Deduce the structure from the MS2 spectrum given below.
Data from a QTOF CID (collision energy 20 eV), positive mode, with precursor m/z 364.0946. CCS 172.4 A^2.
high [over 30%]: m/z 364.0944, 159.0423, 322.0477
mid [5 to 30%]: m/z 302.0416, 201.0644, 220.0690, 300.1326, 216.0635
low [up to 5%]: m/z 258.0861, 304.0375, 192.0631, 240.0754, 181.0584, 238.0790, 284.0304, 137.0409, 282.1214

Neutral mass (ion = [M+H]+): 364.0946 - 1.0073 = 363.0873 Da.
114 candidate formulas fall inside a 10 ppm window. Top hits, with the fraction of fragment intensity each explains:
C16H20ClF2NO2S +0.5 ppm, 100%
C17H18FN3OS2 -0.6 ppm, 95%
C15H20F2NO3PS +1.0 ppm, 97%
C14H16F3N3O3S +2.4 ppm, 100%
Equal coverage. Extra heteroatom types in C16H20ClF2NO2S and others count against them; C14H16F3N3O3S stands (+2.4 ppm, RDBE 7).
Peak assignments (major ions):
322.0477 C11H11F3N3O3S+, loss of propene (C3H6)
304.0375 C11H9F3N3O2S+, loss of C3H8O
302.0416 C11H10F2N3O3S+, loss of C3H7F
159.0423 C8H6F3+, loss of C6H11N3O3S
Cleaved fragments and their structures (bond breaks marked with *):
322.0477 *n1c(CO)nnc1S(=O)(=O)Cc1ccccc1C(F)(F)F
159.0423 *Cc1ccccc1C(F)(F)F
Match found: C14H16F3N3O3S / CCCn1c(CO)nnc1S(=O)(=O)Cc1ccccc1C(F)(F)F
